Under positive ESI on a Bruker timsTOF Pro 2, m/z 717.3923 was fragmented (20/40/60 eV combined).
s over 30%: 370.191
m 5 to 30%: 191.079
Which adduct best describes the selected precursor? [2M+Na]+. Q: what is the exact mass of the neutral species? 347.2009. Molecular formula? C19H26FN3O2. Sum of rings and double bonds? 8. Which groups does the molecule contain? amide; urea; benzene ring; piperidine; pyrrolidine; aryl fluoride. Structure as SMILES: CCC(=O)N1CCC(NC(=O)N2CCC(c3cccc(F)c3)CC2)C1. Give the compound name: 4-(3-fluorophenyl)-N-(1-propanoylpyrrolidin-3-yl)piperidine-1-carboxamide.
